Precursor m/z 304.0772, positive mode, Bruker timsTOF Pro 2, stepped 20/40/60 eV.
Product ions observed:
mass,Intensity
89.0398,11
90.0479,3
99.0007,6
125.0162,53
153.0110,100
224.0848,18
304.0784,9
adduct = [M+H]+
neutral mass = 303.0696
precursor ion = C13H19ClNO3S+
fragments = 224.0848 C12H15ClNO+; 153.0110 C8H6ClO+; 125.0162 C7H6Cl+
diagnostic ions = 125.0162 = chlorobenzyl
formula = C13H18ClNO3S
rdbe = 5
groups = amide; benzene ring; aryl chloride
smiles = Cc1ccc(C(=O)NCC(C)(C)S(C)(=O)=O)cc1Cl
